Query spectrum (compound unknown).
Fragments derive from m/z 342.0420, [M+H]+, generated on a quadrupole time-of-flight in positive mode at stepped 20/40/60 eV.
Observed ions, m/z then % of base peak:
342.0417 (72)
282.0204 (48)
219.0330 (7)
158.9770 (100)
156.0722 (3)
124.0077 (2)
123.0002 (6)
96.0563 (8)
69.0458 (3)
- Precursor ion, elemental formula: C14H14Cl2N3O3+
- Assign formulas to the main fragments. 282.0204 C12H10Cl2N3O+, 158.9770 C7H5Cl2+, 123.0002 C7H4Cl+, 96.0563 C4H6N3+
- Annotation, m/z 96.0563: C4H6N3+
- Neutral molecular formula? C14H13Cl2N3O3
- Anyone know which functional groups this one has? ester, amide, methoxy, benzene ring, pyrazole, aryl chloride
- Structure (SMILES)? COC(=O)Cn1cc(NC(=O)Cc2cccc(Cl)c2Cl)cn1
